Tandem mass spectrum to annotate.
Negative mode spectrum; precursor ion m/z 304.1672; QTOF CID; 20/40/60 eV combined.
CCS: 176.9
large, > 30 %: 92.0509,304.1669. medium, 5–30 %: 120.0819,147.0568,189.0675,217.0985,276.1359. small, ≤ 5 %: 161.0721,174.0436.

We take [M-H]-, so the intact neutral weighs 304.1672 + 1.0073 = 305.1745 Da.
Of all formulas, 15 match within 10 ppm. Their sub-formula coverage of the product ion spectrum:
C9H23N9OS -0.5 ppm, 79%
C16H23N3O3 +1.8 ppm, 100%
C11H24ClN7O +4.6 ppm, 89%
C16H23N3O3 explains the most fragment signal, so it is taken as the formula (+1.8 ppm, 7 rings plus double bonds).
My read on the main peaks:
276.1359 C14H18N3O3-, loss of ethylene (C2H4)
217.0985 C12H13N2O2-, loss of morpholine (C4H9NO)
189.0675 C10H9N2O2-, loss of C6H13NO
120.0819 C8H10N-, loss of C8H12N2O3
92.0509 C6H6N-, loss of C10H16N2O3
Annotated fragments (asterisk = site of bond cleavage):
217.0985 *C(=O)C(C)NC(=O)c1cc[nH]c1C1CCC1
120.0819 *c1cc[nH]c1C1CCC1
Identified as CC(NC(=O)c1cc[nH]c1C1CCC1)C(=O)N1CCOCC1 (molecular formula C16H23N3O3).
